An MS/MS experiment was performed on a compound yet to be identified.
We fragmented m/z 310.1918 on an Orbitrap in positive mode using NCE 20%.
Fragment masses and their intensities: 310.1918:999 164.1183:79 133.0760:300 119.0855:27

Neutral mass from [M+H]+: 310.1918 - 1.0073 = 309.1845 Da.
8 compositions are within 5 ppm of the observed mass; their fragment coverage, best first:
C19H23N3O +1.3 ppm, 100%
C16H24FN3O2 -2.4 ppm, 100%
C17H28NO2P -4.0 ppm, 7%
C18H28ClNO -4.6 ppm, 7%
Result: C19H23N3O (+1.3 ppm, RDBE 10). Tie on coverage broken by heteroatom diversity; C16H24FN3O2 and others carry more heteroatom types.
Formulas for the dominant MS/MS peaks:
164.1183 C9H14N3+, loss of C10H10O
133.0760 C8H9N2+, loss of C11H15NO
Assign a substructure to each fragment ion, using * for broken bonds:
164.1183 *N(C)C1CN(c2ccccn2)C1
133.0760 *C1CN(c2ccccn2)C1
Identified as CCC(C(=O)N(C)C1CN(c2ccccn2)C1)c1ccccc1 (molecular formula C19H23N3O).
